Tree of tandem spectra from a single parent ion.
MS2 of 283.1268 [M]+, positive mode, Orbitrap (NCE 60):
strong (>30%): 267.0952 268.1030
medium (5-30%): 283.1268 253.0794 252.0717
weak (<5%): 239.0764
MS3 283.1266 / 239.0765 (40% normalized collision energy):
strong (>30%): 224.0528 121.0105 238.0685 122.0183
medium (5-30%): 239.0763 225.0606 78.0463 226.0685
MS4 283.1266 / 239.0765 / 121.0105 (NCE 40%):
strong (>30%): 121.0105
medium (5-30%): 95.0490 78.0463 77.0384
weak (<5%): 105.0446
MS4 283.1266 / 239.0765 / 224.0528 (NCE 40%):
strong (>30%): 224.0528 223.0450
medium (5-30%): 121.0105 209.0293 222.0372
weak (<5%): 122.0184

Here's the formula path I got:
C17H19N2S+, minus C2H6N gives C15H13NS+, minus CH3 gives C14H10NS+
{"formula": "C17H19N2S+", "class": "Organoheterocyclic compounds > Benzothiazoles", "smiles": "Cc1ccc2c(c1)sc(-c1ccc(N(C)C)cc1)[n+]2C"}
